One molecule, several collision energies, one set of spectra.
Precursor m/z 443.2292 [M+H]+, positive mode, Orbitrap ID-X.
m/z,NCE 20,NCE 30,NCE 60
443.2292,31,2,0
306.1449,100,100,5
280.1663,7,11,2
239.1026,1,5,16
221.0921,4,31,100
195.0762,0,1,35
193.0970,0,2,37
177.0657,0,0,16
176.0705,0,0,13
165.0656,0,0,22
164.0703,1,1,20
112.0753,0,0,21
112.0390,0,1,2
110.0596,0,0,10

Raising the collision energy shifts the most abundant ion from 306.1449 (C15H20N3O4+) to 221.0921 (C11H13N2O3+).
{"fragments": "306.1449 C15H20N3O4+, 280.1663 C14H22N3O3+, 221.0921 C11H13N2O3+, 195.0762 C9H11N2O3+, 193.0970 C10H13N2O2+, 177.0657 C9H9N2O2+, 176.0705 C10H10NO2+, 165.0656 C8H9N2O2+", "formula": "C23H30N4O5", "name": "N-(4-METHOXY-2-METHYLPHENYL)-4-[5-METHYL-4-(MORPHOLINE-4-CARBONYL)-1,3-OXAZOL-2-YL]PIPERIDINE-1-CARBOXAMIDE", "smiles": "COc1ccc(NC(=O)N2CCC(c3nc(C(=O)N4CCOCC4)c(C)o3)CC2)c(C)c1"}
